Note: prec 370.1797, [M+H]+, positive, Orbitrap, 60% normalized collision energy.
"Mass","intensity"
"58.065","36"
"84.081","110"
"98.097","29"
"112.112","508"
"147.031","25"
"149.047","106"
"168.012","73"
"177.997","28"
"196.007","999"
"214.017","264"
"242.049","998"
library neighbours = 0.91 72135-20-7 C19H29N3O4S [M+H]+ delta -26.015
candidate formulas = C17H27N3O4S (+0.5 ppm), C12H28ClN7O2S (+2.8 ppm), C18H20FN7O (+2.9 ppm), C15H32NO5PS (-3.9 ppm); 33 CHNOPSFCl formulas within 5 ppm
formula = C17H27N3O4S
rdbe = 6
class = Benzene and substituted derivatives / Benzoic acids and derivatives
groups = amide, sulfone, methoxy, tertiary amine, aniline nitrogen, benzene ring, pyrrolidine
smiles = N1(CC)CCCC1CNC(=O)c1cc(S(=O)(=O)CC)c(N)cc1OC
name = amisulpride
